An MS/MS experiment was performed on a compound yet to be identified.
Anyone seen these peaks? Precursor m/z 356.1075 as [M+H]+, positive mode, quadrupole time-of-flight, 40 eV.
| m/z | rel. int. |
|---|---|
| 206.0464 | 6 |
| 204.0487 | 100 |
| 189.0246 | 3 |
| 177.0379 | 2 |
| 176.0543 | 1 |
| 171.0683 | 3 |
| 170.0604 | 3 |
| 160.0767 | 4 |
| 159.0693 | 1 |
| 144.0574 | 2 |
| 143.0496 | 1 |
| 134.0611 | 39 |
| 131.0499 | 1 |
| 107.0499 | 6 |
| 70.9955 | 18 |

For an [M+H]+ ion, the uncharged species has mass 356.1075 - 1.0073 = 355.1002 Da.
Mass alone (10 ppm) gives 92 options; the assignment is C18H17N3O3S, error +3.3 ppm, RDBE 12.
Fragment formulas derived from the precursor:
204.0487 C11H10NOS+, loss of C7H8N2O2
107.0499 C7H7O+, loss of C11H11N3O2S
Cleavage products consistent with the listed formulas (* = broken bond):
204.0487 *Cc1csc(-c2ccccc2OC)n1
107.0499 *c1ccccc1OC
The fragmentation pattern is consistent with CNC(=O)c1ccc(=O)n(Cc2csc(-c3ccccc3OC)n2)c1, formula C18H17N3O3S.
